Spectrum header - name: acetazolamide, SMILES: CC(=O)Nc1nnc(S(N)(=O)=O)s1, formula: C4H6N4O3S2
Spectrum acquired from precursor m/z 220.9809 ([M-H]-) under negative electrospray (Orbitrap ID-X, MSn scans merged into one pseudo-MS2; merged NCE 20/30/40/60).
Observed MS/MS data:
above 30% of base peak: [220.980 [C4H5N4O3S2-]	83.025	57.975]
5-30%: [79.981 [H2NO2S-]	63.962 [O2S-]	61.970 [NOS-]	41.014]
below 5%: [142.008 [C4H4N3OS-]	72.986]
